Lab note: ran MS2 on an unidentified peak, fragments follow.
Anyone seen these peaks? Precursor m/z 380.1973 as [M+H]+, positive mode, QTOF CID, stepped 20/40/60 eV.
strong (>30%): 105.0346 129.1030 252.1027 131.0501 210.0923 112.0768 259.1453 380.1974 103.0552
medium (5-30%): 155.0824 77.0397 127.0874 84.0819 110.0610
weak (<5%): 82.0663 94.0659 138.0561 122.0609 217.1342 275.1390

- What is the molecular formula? C22H25N3O3
- Functional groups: amide; benzene ring; piperidine
- Output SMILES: NC(=O)C1CCN(C(=O)CC(NC(=O)c2ccccc2)c2ccccc2)CC1
